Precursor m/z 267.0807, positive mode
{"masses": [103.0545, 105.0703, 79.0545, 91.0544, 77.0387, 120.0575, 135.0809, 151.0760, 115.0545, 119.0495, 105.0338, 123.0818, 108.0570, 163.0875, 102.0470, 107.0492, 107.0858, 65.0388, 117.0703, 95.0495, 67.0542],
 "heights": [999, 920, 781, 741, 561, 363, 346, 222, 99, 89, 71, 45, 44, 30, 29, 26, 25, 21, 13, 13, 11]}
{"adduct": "[M+H]+", "neutral_mass": "266.0725", "candidate_formulas": "C6H13F3N2O6 (+3.2 ppm), C12H14N2O3S (+3.4 ppm), C10H16F2N2S2 (+4.2 ppm); 32 CHNOPSFCl formulas within 10 ppm", "formula": "C12H14N2O3S", "fragments": "105.0703 C8H9+, 103.0545 C8H7+, 91.0544 C7H7+, 79.0545 C6H7+, 77.0387 C6H5+", "smiles": "CCc1cc(S(=O)(=O)n2ccnc2)ccc1OC", "name": "1-(3-ethyl-4-methoxybenzenesulfonyl)-1H-imidazole", "instrument": "Bruker timsTOF Pro 2", "collision_energy": "40 eV", "ccs": "160.0"}
